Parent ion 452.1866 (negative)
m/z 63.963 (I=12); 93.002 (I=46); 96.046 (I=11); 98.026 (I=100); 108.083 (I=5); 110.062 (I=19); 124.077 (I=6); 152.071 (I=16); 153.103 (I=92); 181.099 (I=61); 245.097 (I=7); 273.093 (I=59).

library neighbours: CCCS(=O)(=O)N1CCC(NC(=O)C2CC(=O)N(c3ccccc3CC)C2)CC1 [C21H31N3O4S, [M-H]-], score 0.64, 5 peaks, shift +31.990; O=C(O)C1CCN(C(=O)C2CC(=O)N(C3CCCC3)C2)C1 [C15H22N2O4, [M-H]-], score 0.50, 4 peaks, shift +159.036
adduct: [M+HCOO]-
neutral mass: 407.1879
candidate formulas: C20H35ClFNS2 (+0.1 ppm), C11H31FN7O4PS (+1.0 ppm), C20H29N3O4S (+1.3 ppm), C18H26FN7OS (-4.8 ppm); 97 CHNOPSFCl formulas within 10 ppm
formula: C20H29N3O4S
smiles: CCc1ccccc1N1CC(C(=O)NC2CCN(S(=O)(=O)CC)CC2)CC1=O
name: N-[1-(ethanesulfonyl)piperidin-4-yl]-1-(2-ethylphenyl)-5-oxopyrrolidine-3-carboxamide
instrument: Bruker timsTOF Pro 2
collision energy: 60 eV
ccs: 210.4
